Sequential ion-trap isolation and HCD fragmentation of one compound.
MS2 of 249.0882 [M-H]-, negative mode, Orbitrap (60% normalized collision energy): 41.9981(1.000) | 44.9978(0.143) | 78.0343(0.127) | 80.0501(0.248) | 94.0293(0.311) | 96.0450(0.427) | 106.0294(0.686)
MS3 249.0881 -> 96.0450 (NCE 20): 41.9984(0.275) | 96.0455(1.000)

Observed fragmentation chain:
C12H13N2O4- -(C7H7NO3)-> C5H6NO-
FORMULA: C12H14N2O4
SMILES: COc1ncccc1C(=O)N1CCC(C(=O)O)C1
